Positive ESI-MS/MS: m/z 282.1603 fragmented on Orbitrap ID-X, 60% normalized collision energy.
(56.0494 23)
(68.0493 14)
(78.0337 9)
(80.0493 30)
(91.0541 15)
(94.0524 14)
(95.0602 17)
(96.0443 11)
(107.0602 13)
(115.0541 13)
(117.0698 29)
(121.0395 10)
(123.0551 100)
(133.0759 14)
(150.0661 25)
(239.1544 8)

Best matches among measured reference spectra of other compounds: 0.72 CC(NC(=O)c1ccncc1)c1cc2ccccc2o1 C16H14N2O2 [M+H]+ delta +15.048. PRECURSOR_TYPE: [M+H]+. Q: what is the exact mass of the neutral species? 281.1528. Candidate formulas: C9H21ClFN7 (-0.3 ppm), C17H19N3O (+0.8 ppm), C7H17F2N9O (+2.2 ppm), C9H23N5O3S (+3.1 ppm), C14H20FN3O2 (-3.3 ppm). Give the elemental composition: C17H19N3O. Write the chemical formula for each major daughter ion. 123.0551 C6H7N2O+; 117.0698 C9H9+; 80.0493 C5H6N+. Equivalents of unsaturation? 10. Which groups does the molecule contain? amide, benzene ring, pyridine, piperidine. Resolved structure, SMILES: NC(=O)c1cnccc1N1CCC(c2ccccc2)CC1.
